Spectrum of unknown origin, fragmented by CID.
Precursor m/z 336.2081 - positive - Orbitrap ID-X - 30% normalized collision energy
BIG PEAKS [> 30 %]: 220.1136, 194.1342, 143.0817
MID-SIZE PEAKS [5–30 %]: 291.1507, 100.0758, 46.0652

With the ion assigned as [M+H]+, the free molecule has mass 336.2081 - 1.0073 = 335.2008.
Entry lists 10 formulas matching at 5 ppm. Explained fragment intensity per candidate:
C18H26FN3O2 -0.2 ppm, 100%
C8H24F3N9O2 +0.9 ppm, 59%
C11H23F2N9O +4.4 ppm, 53%
C18H26FN3O2 explains the most fragment signal, so it is taken as the formula (-0.2 ppm, 7 rings plus double bonds).
Annotated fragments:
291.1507 C16H20FN2O2+, loss of dimethylamine or ethylamine (C2H7N)
220.1136 C13H15FNO+, loss of C5H12N2O
194.1342 C12H17FN+, loss of C6H10N2O2
143.0817 C6H11N2O2+, loss of C12H16FN
100.0758 C5H10NO+, loss of C13H17FN2O
Conclusion: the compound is CN(C)C(=O)CCNC(=O)N1CCC(Cc2cccc(F)c2)CC1, formula C18H26FN3O2.
